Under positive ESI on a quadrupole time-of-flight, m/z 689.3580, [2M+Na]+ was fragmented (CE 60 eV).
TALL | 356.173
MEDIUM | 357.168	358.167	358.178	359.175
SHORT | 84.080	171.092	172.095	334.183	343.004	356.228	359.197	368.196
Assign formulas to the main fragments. 356.173 C21H23N3NaO+; 171.092 C11H11N2+
Give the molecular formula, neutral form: C21H23N3O
Which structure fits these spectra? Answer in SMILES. Cc1ccc(C(=O)N(C)Cc2cnn(Cc3ccccc3)c2)cc1C
